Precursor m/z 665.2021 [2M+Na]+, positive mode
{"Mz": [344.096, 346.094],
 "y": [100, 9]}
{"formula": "C14H16FN5OS", "instrument": "Bruker timsTOF Pro 2", "collision_energy": "20 eV", "ccs": "250.9"}
